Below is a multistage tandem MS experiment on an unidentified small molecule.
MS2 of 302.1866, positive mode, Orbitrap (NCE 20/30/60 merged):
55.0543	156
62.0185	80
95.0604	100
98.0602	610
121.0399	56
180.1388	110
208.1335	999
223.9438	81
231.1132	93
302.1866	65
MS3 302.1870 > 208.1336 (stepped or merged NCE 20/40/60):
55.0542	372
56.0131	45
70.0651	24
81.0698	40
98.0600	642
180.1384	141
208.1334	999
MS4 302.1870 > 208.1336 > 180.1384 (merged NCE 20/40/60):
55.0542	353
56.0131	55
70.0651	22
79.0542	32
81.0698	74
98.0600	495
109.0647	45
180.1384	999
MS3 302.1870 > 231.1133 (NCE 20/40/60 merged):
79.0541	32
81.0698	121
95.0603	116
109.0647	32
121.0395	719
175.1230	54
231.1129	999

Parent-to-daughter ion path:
C17H24N3O2+ -(C5H6N2)-> C12H18NO2+ -(CO)-> C11H18NO+
C17H24N3O2+ -(C4H9N)-> C13H15N2O2+
adduct: [M+H]+
formula: C17H23N3O2
smiles: c1cnccc1NC(=O)C1CCCCC1C(=O)N1CCCC1
